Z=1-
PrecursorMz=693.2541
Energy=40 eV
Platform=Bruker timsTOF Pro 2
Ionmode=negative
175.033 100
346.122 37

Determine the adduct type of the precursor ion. [2M-H]-
What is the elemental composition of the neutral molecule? C17H21N3O3S
Formula, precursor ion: C34H41N6O6S2-
Write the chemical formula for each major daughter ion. 175.033 C9H7N2S-
Substructure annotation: alcohol; urea; benzene ring; thiazole
SMILES: O=C(NCC1(CO)CCOCC1)Nc1nc(-c2ccccc2)cs1
